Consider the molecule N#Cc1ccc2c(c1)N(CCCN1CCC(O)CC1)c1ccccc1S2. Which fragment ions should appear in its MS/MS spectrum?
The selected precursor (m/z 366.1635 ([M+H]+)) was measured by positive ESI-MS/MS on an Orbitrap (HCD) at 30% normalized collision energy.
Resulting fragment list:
INTENSE	142.1222 114.0909
MODERATE	98.0960 366.1629 154.0519
FAINT	237.0478 265.0792
